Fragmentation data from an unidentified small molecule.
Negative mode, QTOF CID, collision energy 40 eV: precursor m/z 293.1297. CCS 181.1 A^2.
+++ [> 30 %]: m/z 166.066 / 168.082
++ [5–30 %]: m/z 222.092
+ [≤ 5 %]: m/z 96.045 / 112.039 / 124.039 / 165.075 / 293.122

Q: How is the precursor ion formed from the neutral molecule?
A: [M-H]-
Q: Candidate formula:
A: C18H18N2O2
Q: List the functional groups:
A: amide; lactam; benzene ring
Q: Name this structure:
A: N-{[1,1'-biphenyl]-2-yl}-6-oxopiperidine-3-carboxamide
Q: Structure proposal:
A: C(=O)(Nc1ccccc1-c1ccccc1)C1CCC(=O)NC1
